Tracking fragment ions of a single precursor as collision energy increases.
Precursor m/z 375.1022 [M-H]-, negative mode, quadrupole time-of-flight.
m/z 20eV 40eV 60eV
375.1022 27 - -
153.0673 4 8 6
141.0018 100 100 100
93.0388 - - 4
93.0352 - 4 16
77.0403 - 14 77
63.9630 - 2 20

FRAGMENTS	141.0018 C6H5O2S-, 93.0352 C6H5O-, 77.0403 C6H5-, 63.9630 O2S-
FORMULA	C18H20N2O5S
SMILES	NC(=O)C1CCCC1NC(=O)c1ccc(CS(=O)(=O)c2ccccc2)o1
NAME	5-[(benzenesulfonyl)methyl]-N-(2-carbamoylcyclopentyl)furan-2-carboxamide
